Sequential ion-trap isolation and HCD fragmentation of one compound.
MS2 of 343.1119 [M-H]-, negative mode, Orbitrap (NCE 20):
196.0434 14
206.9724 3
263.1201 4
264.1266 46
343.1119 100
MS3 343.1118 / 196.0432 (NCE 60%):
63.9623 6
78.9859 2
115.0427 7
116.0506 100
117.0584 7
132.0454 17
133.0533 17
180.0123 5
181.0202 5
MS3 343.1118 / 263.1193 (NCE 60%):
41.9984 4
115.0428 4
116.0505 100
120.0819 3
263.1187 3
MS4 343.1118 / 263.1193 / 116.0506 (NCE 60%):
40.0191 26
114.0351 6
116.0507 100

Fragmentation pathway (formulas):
C18H19N2O3S-, minus C9H9NO gives C9H10NO2S-
C18H19N2O3S-, minus CH4O2S gives C17H15N2O-, minus C9H9NO gives C8H6N-
- Deduce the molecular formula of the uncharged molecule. C18H20N2O3S
- In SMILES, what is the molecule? CCc1ccc(NC(=O)c2ccc3c(c2)CCN3S(C)(=O)=O)cc1
